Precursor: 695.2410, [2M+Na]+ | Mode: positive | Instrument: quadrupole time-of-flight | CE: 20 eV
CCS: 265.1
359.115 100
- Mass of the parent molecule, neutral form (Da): 336.1256
- What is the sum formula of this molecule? C15H20N4O3S
